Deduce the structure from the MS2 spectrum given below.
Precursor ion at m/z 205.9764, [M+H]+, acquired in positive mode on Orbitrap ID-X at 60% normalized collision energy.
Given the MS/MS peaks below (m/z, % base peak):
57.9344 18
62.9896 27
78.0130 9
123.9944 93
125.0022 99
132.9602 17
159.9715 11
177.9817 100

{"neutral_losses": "CO (carbon monoxide) to 177.9817, CH2O2 (formic acid (or H2O + CO)) to 159.9715", "formula": "C7H5Cl2NO2", "smiles": "O=C(O)Cc1ncc(Cl)cc1Cl"}
